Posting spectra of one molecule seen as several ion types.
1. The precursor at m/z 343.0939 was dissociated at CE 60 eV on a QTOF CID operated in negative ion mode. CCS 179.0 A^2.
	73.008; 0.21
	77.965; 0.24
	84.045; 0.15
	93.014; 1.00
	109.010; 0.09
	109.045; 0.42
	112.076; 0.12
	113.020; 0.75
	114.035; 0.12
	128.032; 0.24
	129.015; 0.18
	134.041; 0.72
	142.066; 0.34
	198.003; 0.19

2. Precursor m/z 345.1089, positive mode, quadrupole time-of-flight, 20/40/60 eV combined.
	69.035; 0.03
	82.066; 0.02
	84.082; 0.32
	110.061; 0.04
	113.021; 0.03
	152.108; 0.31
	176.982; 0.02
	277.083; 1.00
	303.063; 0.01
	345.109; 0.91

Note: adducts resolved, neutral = 344.1012 from 343.0939 as [M-H]-, 344.1016 from 345.1089 as [M+H]+.
- Neutral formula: C15H18F2N2O3S
- Which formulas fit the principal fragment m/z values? from the [M-H]- precursor, 198.003 C8H5FNO2S-; 113.020 C6H3F2-; 93.014 C6H2F-; 77.965 NO2S-; 73.008 C6H-
- Tentative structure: c1ccc(F)c(F)c1S(=O)(=O)NC1CCN(C(=O)C2CC2)CC1
